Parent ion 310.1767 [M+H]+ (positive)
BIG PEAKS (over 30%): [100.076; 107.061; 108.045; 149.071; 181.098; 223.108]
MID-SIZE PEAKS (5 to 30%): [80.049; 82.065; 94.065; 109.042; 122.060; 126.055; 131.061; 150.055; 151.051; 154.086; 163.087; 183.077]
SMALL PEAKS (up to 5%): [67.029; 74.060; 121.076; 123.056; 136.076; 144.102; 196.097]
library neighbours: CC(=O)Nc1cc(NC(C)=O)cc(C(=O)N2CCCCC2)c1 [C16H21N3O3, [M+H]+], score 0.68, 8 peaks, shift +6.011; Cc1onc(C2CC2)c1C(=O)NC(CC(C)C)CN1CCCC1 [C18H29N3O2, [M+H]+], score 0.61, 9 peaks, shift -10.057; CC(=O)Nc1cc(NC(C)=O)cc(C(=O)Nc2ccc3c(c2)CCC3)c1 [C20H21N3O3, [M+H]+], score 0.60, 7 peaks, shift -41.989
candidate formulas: C15H23N3O4 (+1.8 ppm), C13H28NO5P (-3.5 ppm), C12H27N3O4S (-9.1 ppm); 21 CHNOPSFCl formulas within 10 ppm
formula: C15H23N3O4
fragments: 181.098 C9H13N2O2+, 108.045 C6H6NO+, 107.061 C6H7N2+
smiles: Cc1onc(C2CC2)c1C(=O)NC(CO)CN1CCOCC1
instrument: Bruker timsTOF Pro 2
collision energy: 40 eV
ccs: 172.0
